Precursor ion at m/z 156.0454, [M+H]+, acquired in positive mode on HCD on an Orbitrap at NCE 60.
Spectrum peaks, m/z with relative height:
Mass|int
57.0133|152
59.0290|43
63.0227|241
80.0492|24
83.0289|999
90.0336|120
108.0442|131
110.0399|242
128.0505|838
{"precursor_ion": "C7H7FNO2+", "fragments": "128.0505 C6H7FNO+, 110.0399 C6H5FN+, 108.0442 C6H6NO+, 90.0336 C6H4N+, 63.0227 C5H3+", "formula": "C7H6FNO2", "smiles": "O=C(O)Cc1ccc(F)cn1", "name": "2-(5-FLUOROPYRIDIN-2-YL)ACETIC ACID"}
